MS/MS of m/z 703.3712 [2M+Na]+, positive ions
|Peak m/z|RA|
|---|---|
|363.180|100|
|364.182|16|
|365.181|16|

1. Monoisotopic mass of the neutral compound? 340.1899
2. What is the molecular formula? C19H24N4O2
3. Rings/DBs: 10
4. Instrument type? Bruker timsTOF Pro 2
5. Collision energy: 20 eV
6. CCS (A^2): 265.0
